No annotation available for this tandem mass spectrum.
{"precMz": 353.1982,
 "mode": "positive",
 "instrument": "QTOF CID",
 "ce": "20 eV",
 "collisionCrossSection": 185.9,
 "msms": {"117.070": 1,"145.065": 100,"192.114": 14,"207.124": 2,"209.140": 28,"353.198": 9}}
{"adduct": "[M+H]+", "neutral_mass": "352.1899", "precursor_ion": "C20H25N4O2+", "fragments": "209.140 C10H17N4O+; 192.114 C10H14N3O+; 145.065 C10H9O+", "formula": "C20H24N4O2", "rdbe": "11", "groups": "secondary amine, benzene ring, piperidine, furan", "smiles": "c1cn(C)c(=O)c(N2CCCC(NC(C)c3cc4ccccc4o3)C2)n1", "name": "3-(3-{[1-(1-benzofuran-2-yl)ethyl]amino}piperidin-1-yl)-1-methyl-1,2-dihydropyrazin-2-one"}
